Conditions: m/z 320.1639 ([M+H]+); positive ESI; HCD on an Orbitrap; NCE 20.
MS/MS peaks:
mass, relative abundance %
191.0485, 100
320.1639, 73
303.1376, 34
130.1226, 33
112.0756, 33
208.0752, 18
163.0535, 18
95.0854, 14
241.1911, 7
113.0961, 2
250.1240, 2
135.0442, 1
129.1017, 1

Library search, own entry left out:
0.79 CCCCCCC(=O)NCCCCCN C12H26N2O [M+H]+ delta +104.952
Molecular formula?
C13H25N3O4S
Key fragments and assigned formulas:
303.1376 C13H23N2O4S+; 191.0485 C6H11N2O3S+; 130.1226 C7H16NO+
2D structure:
NS(=O)(=O)N1CCC(C(=O)NC2CCC(CO)CC2)CC1
